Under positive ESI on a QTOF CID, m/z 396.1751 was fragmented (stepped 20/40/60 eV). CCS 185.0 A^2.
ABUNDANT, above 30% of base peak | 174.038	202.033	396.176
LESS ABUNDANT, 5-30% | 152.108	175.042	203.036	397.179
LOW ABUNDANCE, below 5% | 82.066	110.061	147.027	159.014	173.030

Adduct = [M+H]+
Neutral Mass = 395.1667
Fragments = 202.033 C11H8NOS+, 174.038 C10H8NS+, 152.108 C9H14NO+, 110.061 C6H8NO+
Formula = C22H25N3O2S
Rdbe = 12
Groups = amide; lactam; benzene ring; piperidine; thiazole
Smiles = Cc1csc(-c2cccc(C(=O)N3CCC4C(CCC(=O)N4C4CC4)C3)c2)n1
